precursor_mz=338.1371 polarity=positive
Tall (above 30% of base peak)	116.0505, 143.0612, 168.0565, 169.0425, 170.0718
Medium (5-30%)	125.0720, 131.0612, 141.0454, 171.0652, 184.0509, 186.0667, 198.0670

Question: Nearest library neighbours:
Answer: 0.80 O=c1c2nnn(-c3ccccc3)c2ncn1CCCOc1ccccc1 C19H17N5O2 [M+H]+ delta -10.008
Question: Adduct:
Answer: [M+H]+
Question: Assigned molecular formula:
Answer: C16H15N7O2
Question: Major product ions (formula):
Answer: 125.0720 C6H9N2O+
Question: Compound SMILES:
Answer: n1nn(-c2ccccc2)c2ncn(Cc3noc(C(C)C)n3)c(=O)c12
Question: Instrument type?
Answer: Bruker timsTOF Pro 2
Question: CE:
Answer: 40 eV
Question: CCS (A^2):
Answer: 184.4
